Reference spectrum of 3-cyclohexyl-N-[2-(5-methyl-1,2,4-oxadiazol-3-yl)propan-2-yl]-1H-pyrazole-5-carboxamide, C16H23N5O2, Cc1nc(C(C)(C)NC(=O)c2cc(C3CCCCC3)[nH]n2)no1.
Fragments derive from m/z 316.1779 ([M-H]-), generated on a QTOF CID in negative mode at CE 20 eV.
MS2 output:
83.0259; 100% "C3H3N2O-"
122.0726; 13% "C6H8N3-"
149.1078; 3% "C9H13N2-"
219.1492; 4% "C13H19N2O-"
246.1613; 16%
256.1571; 48% "C14H18N5-"
274.1675; 14% "C14H20N5O-"
298.1676; 10% "C16H20N5O-"
316.1785; 52% "C16H22N5O2-"
CCS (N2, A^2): 191.1
